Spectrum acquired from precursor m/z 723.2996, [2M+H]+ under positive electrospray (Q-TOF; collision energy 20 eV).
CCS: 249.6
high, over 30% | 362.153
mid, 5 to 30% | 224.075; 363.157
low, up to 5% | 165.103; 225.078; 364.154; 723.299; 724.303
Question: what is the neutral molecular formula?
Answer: C18H23N3O3S
Question: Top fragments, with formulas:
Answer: 362.153 C18H24N3O3S+; 224.075 C11H14NO2S+
Question: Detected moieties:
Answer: amide, aniline nitrogen, sulfonamide, benzene ring
Question: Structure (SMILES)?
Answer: Cc1cc(C)c(C(=O)NC(C)c2ccc(N3CCCS3(=O)=O)cc2)[nH]1
